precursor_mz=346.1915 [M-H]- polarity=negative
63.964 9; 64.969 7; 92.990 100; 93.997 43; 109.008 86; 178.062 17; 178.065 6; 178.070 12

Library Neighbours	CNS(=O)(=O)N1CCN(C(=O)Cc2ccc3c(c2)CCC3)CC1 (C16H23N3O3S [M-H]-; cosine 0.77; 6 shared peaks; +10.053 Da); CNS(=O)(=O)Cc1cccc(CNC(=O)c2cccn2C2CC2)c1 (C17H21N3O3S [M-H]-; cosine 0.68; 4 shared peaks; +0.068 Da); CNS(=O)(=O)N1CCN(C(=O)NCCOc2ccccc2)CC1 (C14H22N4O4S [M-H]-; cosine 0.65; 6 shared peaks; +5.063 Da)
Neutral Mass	347.1991
Formula	C14H29N5O3S
Precursor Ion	C14H28N5O3S-
Groups	tertiary amine, sulfonamide, urea, piperidine, piperazine
Smiles	CNS(=O)(=O)N1CCN(C(=O)NCCN2CCC(C)CC2)CC1
Name	N-[2-(4-methylpiperidin-1-yl)ethyl]-4-(methylsulfamoyl)piperazine-1-carboxamide
Instrument	Bruker timsTOF Pro 2
Collision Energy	60 eV
Ccs	185.7
